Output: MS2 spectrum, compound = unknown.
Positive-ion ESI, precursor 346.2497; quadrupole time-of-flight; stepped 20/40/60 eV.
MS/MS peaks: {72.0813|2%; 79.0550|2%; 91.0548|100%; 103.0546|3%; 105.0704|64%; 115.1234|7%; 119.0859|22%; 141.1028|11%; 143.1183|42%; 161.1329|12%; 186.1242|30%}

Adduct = [M+H]+
Neutral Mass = 345.2416
Precursor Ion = C20H32N3O2+
Fragments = 186.1242 C8H16N3O2+; 143.1183 C7H15N2O+; 91.0548 C7H7+
Diagnostic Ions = 91.0548 = benzyl/tropylium
Formula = C20H31N3O2
Rdbe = 7
Groups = lactam, urea, benzene ring
Smiles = CCC(CC)C(NC(=O)N1CCCN(CC)C(=O)C1)c1ccccc1
Name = 4-ethyl-N-(2-ethyl-1-phenylbutyl)-3-oxo-1,4-diazepane-1-carboxamide
